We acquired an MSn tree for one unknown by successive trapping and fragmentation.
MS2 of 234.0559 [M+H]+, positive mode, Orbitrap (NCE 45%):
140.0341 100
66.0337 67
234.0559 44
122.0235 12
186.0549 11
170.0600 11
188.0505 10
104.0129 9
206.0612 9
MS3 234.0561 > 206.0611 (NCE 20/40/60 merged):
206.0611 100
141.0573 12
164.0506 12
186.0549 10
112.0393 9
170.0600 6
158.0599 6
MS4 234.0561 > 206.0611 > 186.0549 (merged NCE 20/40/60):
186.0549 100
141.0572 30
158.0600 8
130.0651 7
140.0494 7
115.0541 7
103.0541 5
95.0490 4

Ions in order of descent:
C12H9FNO3+ -(CO)-> C11H9FNO2+ -(FH)-> C11H8NO2+
1. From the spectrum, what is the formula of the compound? C12H8FNO3
2. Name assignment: 4-pyridinecarboxylic acid,2-(2-fluorophenoxy)-
3. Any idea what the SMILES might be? O=C(O)c1ccnc(Oc2ccccc2F)c1
